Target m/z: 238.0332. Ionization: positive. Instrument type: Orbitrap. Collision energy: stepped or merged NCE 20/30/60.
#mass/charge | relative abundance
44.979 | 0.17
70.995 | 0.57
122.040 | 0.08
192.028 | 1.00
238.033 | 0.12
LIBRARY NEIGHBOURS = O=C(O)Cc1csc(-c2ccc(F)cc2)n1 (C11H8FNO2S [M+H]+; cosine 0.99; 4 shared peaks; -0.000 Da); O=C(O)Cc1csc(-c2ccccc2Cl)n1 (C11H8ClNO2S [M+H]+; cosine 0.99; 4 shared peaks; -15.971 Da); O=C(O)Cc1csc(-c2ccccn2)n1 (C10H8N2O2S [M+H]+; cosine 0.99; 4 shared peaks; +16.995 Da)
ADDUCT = [M+H]+
NEUTRAL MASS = 237.0260
CANDIDATE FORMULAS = C11H8FNO2S (-0.2 ppm), C5H7F4NO5 (-0.5 ppm), C6H9ClFN5S (+3.4 ppm), C6H11F4NS2 (-4.1 ppm), C14H7NOS (+4.6 ppm); 7 CHNOPSFCl formulas within 5 ppm
FORMULA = C11H8FNO2S
PRECURSOR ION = C11H9FNO2S+
SMILES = O=C(O)Cc1csc(-c2ccccc2F)n1
